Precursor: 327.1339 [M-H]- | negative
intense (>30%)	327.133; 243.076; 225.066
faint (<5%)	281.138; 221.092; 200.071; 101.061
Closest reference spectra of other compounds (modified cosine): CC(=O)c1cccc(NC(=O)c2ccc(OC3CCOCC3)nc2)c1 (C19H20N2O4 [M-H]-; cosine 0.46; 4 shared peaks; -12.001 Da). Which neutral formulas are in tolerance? C12H29N2O2PS2 (+1.1 ppm), C18H20N2O4 (-3.4 ppm), C10H22ClFN6O3 (-4.3 ppm); 24 CHNOPSFCl formulas within 5 ppm. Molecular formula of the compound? C18H20N2O4. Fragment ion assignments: 243.076 C13H11N2O3-, 225.066 C13H9N2O2-, 221.092 C11H13N2O3-. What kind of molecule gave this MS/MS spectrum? Organoheterocyclic compounds > Pyridines and derivatives > Pyridinecarboxylic acids and derivatives. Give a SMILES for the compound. c1(C(O)c2ccccc2)cc(=O)c(C(N)=O)cn1C(=O)CC(C)C. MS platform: Orbitrap ID-X. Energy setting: 20% (normalized).
